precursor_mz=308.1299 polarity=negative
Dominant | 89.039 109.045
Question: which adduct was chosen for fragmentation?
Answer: [M-H]-
Question: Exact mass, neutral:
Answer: 309.1376
Question: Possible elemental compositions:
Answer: C12H25ClN3O2P (-0.4 ppm), C16H20FNO4 (-1.5 ppm), C14H20ClN5O (+5.0 ppm), C16H23NO3S (-8.7 ppm); 31 CHNOPSFCl formulas within 10 ppm
Question: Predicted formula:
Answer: C16H20FNO4
Question: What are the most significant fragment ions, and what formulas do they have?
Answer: 109.045 C7H6F-, 89.039 C7H5-
Question: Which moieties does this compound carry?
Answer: carboxylic acid; amide; benzene ring; aryl fluoride
Question: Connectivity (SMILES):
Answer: C1(CN(CCC(=O)O)C(=O)c2cc(C)ccc2F)CCCO1
Question: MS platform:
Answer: Bruker timsTOF Pro 2
Question: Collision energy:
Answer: 60 eV
Question: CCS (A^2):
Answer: 193.4
